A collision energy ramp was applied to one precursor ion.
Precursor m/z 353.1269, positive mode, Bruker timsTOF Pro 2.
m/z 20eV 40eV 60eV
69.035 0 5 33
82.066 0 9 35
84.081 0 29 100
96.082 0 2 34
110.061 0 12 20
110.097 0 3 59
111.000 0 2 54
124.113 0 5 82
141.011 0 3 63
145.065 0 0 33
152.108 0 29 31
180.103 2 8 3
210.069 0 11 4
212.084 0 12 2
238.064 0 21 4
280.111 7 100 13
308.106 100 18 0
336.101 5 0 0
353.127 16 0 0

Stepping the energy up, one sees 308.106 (C16H19ClNO3+) lose its lead to 84.081 (C5H10N+).
1. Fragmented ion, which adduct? [M+H]+
2. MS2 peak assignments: 308.106 C16H19ClNO3+; 280.111 C15H19ClNO2+; 238.064 C12H13ClNO2+; 212.084 C11H15ClNO+; 210.069 C11H13ClNO+; 152.108 C9H14NO+; 145.065 C10H9O+; 141.011 C7H6ClO+
3. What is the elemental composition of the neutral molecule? C17H21ClN2O4
4. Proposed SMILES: NC(=O)C1CCC(C(=O)N2CCC(Oc3ccccc3Cl)CC2)O1
